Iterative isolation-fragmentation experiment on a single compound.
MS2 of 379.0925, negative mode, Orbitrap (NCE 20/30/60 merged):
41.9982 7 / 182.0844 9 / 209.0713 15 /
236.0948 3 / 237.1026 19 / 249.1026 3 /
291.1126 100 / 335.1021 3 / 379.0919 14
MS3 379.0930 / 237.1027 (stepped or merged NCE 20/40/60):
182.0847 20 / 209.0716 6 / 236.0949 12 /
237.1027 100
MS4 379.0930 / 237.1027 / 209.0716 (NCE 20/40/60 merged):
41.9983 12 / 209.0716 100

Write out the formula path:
C20H15N2O6-, minus C5H2O5 gives C15H13N2O-, minus C2H4 gives C13H9N2O-
Q: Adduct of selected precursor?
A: [M-H]-
Q: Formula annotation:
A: C20H16N2O6
Q: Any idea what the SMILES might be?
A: O=C(O)C=CC(=O)Nc1ccc(-c2ccc(NC(=O)C=CC(=O)O)cc2)cc1
